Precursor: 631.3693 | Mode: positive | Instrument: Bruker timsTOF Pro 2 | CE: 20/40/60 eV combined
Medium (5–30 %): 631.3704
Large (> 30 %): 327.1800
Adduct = [2M+Na]+
Neutral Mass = 304.1899
Formula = C16H24N4O2
Precursor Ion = C32H48N8NaO4+
